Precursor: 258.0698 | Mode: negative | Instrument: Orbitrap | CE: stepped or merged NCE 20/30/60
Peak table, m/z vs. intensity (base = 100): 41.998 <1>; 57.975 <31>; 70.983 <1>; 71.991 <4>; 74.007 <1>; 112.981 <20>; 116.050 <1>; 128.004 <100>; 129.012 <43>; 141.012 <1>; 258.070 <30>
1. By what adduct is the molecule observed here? [M-H]-
2. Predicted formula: C13H13N3OS
3. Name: Necrostatin-1
4. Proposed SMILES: CN1C(=O)C(Cc2c[nH]c3ccccc23)NC1=S
